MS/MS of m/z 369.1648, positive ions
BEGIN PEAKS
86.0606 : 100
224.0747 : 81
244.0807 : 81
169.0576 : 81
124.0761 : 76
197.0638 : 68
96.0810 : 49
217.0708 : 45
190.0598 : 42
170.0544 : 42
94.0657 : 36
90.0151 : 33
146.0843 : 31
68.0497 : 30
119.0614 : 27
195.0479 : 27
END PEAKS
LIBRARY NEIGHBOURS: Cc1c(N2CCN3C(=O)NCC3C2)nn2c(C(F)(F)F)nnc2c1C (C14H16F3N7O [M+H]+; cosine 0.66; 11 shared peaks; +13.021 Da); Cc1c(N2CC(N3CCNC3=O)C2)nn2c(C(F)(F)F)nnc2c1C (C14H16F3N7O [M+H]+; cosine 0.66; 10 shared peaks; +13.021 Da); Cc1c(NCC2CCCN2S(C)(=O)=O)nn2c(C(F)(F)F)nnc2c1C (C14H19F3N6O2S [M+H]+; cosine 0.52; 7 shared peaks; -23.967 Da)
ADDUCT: [M+H]+
NEUTRAL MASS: 368.1572
FORMULA: C16H19F3N6O
FRAGMENTS: 244.0807 C9H9F3N5+; 224.0747 C9H8F2N5+; 86.0606 C4H8NO+
RDBE: 9
GROUPS: lactam, pyrrolidine, trifluoromethyl
SMILES: c1(C)c(N2CCC(N3CCCC3=O)C2)nn2c(C(F)(F)F)nnc2c1C
INSTRUMENT: Bruker timsTOF Pro 2
COLLISION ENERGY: 60 eV
CCS: 177.6
